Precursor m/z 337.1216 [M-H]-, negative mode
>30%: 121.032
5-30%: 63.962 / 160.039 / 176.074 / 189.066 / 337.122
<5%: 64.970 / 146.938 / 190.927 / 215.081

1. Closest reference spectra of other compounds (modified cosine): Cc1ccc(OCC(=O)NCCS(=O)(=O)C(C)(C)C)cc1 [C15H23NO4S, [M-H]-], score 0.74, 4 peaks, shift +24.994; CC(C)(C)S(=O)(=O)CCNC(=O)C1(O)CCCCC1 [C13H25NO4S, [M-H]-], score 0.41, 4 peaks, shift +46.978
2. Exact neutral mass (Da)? 338.1300
3. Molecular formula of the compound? C16H22N2O4S
4. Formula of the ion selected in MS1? C16H21N2O4S-
5. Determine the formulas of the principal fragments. 189.066 C10H9N2O2-; 176.074 C7H14NO2S-; 160.039 C9H6NO2-; 121.032 C4H9O2S-; 63.962 O2S-
6. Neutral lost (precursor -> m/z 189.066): C6H12O2S
7. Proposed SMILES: CC(C)CS(=O)(=O)C1CN(C(=O)CNC(=O)c2ccccc2)C1
8. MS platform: Orbitrap ID-X
9. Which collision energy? NCE 20
